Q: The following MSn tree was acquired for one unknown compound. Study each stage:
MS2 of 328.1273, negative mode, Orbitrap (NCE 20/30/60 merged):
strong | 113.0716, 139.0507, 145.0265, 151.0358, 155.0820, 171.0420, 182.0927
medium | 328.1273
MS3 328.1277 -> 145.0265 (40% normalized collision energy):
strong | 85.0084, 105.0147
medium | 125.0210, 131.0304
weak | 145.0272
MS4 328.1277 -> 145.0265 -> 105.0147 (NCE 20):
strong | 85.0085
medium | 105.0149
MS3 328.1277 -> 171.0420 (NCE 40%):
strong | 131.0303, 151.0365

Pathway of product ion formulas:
C15H17F3N3O2- -(C8H13N3O2)-> C7H4F3- -(F2H2)-> C7H2F-
C15H17F3N3O2- -(C6H11N3O2)-> C9H6F3-
1. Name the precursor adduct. [M-H]-
2. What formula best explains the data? C15H18F3N3O2
3. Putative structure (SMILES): NC(CC(=O)NCC(=O)NC1CC1)Cc1cc(F)c(F)cc1F
